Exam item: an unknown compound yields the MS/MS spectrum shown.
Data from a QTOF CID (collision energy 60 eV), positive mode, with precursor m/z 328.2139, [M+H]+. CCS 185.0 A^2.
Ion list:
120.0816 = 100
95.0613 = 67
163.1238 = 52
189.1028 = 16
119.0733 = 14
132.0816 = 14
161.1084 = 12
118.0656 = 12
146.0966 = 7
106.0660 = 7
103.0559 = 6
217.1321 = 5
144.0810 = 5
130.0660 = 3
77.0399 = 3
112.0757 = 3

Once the [M+H]+ adduct is accounted for, M = 328.2139 - 1.0073 = 327.2066 Da.
17 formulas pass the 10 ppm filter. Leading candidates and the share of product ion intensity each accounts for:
C15H26FN5O2 -1.3 ppm, 91%
C18H25N5O +2.2 ppm, 100%
C16H30N3O2P -2.9 ppm, 91%
C15H29N5OS -8.1 ppm, 91%
The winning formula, C18H25N5O, shows a +2.2 ppm deviation and RDBE 9.
Explained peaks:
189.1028 C11H13N2O+, loss of C7H13N3
163.1238 C10H15N2+, loss of C8H11N3O
161.1084 C10H13N2+, loss of C8H13N3O
146.0966 C10H12N+, loss of C8H14N4O
132.0816 C9H10N+, loss of C9H16N4O
120.0816 C8H10N+, loss of C10H16N4O
119.0733 C8H9N+, loss of C10H17N4O
118.0656 C8H8N+, loss of C10H18N4O
95.0613 C5H7N2+, loss of C13H19N3O
ID: c1ccc(N2CCN(C(=O)CCNCc3c[nH]nc3C)CC2)cc1  FORMULA: C18H25N5O
